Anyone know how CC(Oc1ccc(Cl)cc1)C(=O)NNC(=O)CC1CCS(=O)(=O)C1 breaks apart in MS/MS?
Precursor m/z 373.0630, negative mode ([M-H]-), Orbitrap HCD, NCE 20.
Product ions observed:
(63.9617, 0.197) <O2S->
(64.9695, 0.079) <HO2S->
(71.0494, 1.000) <C4H7O->
(78.9851, 0.324) <CH3O2S->
(89.0235, 0.067)
(117.0005, 0.316) <C4H5O2S->
(125.0964, 0.021)
(126.9944, 0.723)
(150.0118, 0.043)
(151.0052, 0.039)
(177.0211, 0.148)
(189.0574, 0.909)
(213.0416, 0.188)
(245.0581, 0.417)
(301.0395, 0.174)
(373.0603, 0.749) <C15H18ClN2O5S->
